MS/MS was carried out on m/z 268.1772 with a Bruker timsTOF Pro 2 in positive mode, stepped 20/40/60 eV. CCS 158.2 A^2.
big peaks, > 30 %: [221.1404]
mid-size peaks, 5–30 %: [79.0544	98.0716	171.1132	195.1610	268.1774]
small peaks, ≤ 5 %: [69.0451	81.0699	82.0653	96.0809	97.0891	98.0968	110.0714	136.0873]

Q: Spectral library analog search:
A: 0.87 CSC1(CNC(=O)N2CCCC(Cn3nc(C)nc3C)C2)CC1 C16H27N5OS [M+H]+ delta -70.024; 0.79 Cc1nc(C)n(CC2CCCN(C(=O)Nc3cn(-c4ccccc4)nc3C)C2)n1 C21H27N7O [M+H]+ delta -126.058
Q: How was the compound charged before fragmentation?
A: [M+H]+
Q: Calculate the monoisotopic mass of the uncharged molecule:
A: 267.1695
Q: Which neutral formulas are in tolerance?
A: C12H21N5O2 (+1.5 ppm), C10H26N3O3P (-4.7 ppm), C11H25NO6 (+6.5 ppm); 6 CHNOPSFCl formulas within 10 ppm
Q: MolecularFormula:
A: C12H21N5O2
Q: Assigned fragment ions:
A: 221.1404 C11H17N4O+; 195.1610 C10H19N4+; 171.1132 C8H15N2O2+; 98.0716 C4H8N3+; 79.0544 C6H7+
Q: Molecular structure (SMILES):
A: CONC(=O)N1CCCC(Cn2nc(C)nc2C)C1
